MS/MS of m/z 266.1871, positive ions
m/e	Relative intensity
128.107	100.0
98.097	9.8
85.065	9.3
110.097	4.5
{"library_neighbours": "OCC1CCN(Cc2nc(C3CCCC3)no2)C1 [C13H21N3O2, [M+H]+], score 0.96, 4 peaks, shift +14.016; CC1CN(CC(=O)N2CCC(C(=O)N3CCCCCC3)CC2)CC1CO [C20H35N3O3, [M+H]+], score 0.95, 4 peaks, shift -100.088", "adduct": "[M+H]+", "formula": "C14H23N3O2", "smiles": "OCC1CN(Cc2nc(C3CCCC3)no2)CC1C", "name": "[(3S,4S)-1-[(3-cyclopentyl-1,2,4-oxadiazol-5-yl)methyl]-4-methylpyrrolidin-3-yl]methanol", "instrument": "Bruker timsTOF Pro 2", "collision_energy": "40 eV", "ccs": "166.5"}
